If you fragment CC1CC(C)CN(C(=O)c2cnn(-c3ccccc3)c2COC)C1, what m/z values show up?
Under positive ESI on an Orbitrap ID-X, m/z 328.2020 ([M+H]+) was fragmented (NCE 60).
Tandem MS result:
55.054[14]
69.070[10]
96.080[12]
107.049[4]
111.104[8]
116.049[5]
118.065[4]
128.049[6]
130.065[19]
146.023[5]
146.060[4]
155.060[12]
157.076[13]
161.071[4]
183.055[50]
185.071[100]
